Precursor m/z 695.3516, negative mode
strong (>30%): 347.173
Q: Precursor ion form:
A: [2M-H]-
Q: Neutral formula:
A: C17H24N4O4
Q: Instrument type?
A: Bruker timsTOF Pro 2
Q: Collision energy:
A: 20 eV
Q: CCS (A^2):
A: 273.6
